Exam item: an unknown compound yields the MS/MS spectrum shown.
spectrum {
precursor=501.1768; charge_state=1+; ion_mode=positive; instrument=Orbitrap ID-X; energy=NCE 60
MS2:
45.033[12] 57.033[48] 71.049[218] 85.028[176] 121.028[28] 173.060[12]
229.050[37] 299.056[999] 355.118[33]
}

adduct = [M+H]+
precursor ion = C26H29O10+
formula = C26H28O10
rdbe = 13
class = Flavonoids
np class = Shikimates and Phenylpropanoids > Flavonoids
smiles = CC(C)=CCc1c(O)cc(O)c2c(=O)c(OC3OC(C)C(O)C(O)C3O)c(-c3ccc(O)cc3)oc12
name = Baohuoside II
reported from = Epimedium sagittatum, Epimedium wushanense, Epimedium pubescens and 4 more
